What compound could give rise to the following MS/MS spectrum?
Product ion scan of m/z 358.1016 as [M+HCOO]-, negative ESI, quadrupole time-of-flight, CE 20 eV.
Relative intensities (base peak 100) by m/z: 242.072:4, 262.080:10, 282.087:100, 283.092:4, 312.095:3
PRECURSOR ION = C15H15F3N3O4-
FRAGMENTS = 312.095 C14H13F3N3O2-; 282.087 C13H11F3N3O-; 262.080 C13H10F2N3O-; 242.072 C13H9FN3O-
FORMULA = C14H14F3N3O2
RDBE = 8
SMILES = Cn1cc(C(=O)NC(CO)c2ccccc2C(F)(F)F)cn1
